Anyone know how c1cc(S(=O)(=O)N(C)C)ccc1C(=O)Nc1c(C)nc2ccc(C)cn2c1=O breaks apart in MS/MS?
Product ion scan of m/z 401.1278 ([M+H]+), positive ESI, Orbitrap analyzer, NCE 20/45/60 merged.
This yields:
110.0597|11,
145.0757|16 C9H9N2+,
147.0914|55 C9H11N2+,
148.0753|38,
212.0376|24 C9H10NO3S+,
275.1055|59,
383.1171|74 C19H19N4O3S+,
401.1277|100 C19H21N4O4S+
